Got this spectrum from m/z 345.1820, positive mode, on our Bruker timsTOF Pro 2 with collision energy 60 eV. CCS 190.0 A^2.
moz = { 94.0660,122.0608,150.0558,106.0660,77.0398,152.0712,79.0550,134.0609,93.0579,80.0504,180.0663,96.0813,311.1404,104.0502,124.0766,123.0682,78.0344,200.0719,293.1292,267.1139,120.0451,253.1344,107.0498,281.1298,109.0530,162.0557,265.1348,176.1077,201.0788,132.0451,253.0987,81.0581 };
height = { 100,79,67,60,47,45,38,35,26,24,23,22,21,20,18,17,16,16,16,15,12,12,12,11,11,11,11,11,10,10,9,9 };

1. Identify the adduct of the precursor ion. [M+H]+
2. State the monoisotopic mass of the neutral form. 344.1736
3. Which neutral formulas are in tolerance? C9H25FN8O3S (-2.1 ppm), C11H26ClFN6O3 (+2.4 ppm), C19H24N2O4 (+3.2 ppm); 52 CHNOPSFCl formulas within 10 ppm
4. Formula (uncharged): C19H24N2O4
5. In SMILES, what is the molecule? CC(C)(C)c1cccc(NC(=O)c2coc(C3CCOCC3)n2)c1O
